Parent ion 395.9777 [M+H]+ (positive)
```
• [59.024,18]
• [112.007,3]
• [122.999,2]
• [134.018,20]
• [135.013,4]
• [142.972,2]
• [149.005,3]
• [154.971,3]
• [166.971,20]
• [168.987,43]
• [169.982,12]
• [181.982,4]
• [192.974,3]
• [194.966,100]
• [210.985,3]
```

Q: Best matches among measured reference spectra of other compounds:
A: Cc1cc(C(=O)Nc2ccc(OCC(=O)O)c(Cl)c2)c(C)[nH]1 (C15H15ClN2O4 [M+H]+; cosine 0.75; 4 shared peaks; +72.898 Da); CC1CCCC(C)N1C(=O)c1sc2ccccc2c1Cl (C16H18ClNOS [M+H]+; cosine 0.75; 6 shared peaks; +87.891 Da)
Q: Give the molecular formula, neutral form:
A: C16H11Cl2N3OS2
Q: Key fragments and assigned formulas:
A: 194.966 C9H4ClOS+; 168.987 C8H6ClS+; 166.971 C8H4ClS+; 134.018 C8H6S+; 59.024 CH3N2O+
Q: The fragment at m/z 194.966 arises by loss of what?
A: C7H8ClN3S
Q: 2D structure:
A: O=C(NNC(=S)Nc1ccc(Cl)cc1)c1sc2ccccc2c1Cl
Q: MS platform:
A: Orbitrap ID-X
Q: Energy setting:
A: NCE 60%
